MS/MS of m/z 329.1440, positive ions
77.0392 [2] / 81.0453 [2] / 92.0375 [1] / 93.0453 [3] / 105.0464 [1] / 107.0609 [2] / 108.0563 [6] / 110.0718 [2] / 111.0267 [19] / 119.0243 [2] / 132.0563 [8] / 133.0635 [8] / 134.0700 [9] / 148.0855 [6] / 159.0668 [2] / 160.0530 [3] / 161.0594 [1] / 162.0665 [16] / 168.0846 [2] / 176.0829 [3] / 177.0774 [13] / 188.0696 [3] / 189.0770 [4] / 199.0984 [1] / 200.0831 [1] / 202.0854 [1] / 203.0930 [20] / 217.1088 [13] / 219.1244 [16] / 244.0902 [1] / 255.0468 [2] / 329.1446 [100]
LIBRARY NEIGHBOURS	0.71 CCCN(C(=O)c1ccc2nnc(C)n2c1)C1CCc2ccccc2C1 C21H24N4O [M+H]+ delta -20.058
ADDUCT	[M+H]+
NEUTRAL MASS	328.1358
FORMULA	C17H20N4OS
SMILES	Cc1ccsc1CN(C(=O)c1ccc2nnc(C)n2c1)C(C)C
INSTRUMENT	Bruker timsTOF Pro 2
COLLISION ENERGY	20/40/60 eV combined
CCS	176.2
